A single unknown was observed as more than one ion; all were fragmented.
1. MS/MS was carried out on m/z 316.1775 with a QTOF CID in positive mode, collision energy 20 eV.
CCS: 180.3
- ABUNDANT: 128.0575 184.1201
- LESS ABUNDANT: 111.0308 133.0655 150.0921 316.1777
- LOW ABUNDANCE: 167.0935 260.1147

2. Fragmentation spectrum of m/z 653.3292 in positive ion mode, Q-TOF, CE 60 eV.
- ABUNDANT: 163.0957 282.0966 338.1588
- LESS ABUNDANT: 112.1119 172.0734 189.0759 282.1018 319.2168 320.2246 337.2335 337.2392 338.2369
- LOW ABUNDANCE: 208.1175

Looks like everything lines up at 315.1702 from 316.1775 as [M+H]+; 315.1700 from 653.3292 as [2M+Na]+ neutral.
Question: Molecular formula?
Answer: C16H21N5O2
Question: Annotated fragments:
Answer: from the [2M+Na]+ precursor, 338.1588 C16H21N5NaO2+, 282.0966 C12H13N5NaO2+, 189.0759 C7H10N4NaO+, 172.0734 C9H11NNaO+, 163.0957 C6H12N4Na+
Question: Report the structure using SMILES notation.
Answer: CC(C)(C)n1cnc(NC(=O)NC2c3ccccc3CC2O)n1
Question: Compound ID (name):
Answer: 3-(1-tert-butyl-1H-1,2,4-triazol-3-yl)-1-[(1S,2R)-2-hydroxy-2,3-dihydro-1H-inden-1-yl]urea
